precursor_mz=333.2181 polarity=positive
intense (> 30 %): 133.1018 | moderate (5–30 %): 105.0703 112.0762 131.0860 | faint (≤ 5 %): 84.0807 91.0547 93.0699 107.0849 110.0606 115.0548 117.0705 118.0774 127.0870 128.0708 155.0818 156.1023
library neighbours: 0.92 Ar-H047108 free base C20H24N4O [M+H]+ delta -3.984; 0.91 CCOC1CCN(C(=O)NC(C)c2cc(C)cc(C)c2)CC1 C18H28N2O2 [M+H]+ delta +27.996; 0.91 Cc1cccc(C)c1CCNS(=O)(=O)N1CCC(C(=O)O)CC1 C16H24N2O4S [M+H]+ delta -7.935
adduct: [M+H]+
formula: C19H28N2O3
fragments: 133.1018 C10H13+; 131.0860 C10H11+; 105.0703 C8H9+
smiles: CCOC(=O)N1CCC(C(=O)NC(C)c2cc(C)ccc2C)CC1
name: ethyl 4-{[1-(2,5-dimethylphenyl)ethyl]carbamoyl}piperidine-1-carboxylate
instrument: Bruker timsTOF Pro 2
collision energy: 40 eV
ccs: 185.8
